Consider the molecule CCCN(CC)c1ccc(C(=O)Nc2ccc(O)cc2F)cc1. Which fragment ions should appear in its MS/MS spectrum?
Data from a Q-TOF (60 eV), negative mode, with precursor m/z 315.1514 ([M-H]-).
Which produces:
BEGIN PEAKS
125.0281:100 [C6H4FNO-]
237.0674:75 [C14H9N2O2-]
236.0575:34 [C14H8N2O2-]
237.0726:15
105.0238:7
134.0234:5 [C7H4NO2-]
END PEAKS
